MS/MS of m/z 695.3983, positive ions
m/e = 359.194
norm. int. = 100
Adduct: [2M+Na]+
Formula: C18H28N2O4
Instrument: Bruker timsTOF Pro 2
Collision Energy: 60 eV
Ccs: 271.9
